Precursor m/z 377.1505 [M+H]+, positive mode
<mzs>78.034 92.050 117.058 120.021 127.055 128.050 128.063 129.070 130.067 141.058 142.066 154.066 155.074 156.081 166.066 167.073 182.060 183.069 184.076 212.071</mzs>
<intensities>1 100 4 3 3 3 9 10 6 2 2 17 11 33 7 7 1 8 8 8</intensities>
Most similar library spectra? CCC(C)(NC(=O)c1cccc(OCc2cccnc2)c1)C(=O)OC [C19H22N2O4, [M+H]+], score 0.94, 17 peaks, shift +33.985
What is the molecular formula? C22H20N2O4
Major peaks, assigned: 156.081 C11H10N+; 154.066 C11H8N+; 92.050 C6H6N+
What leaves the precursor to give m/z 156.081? C11H11NO4
Suggested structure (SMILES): O=C(NC(Cc1ccccc1)C(=O)O)c1cccc(OCc2cccnc2)c1
Molecule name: 3-phenyl-2-({3-[(pyridin-3-yl)methoxy]phenyl}formamido)propanoic acid
Which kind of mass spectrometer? Bruker timsTOF Pro 2
Energy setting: 60 eV
CCS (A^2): 181.2
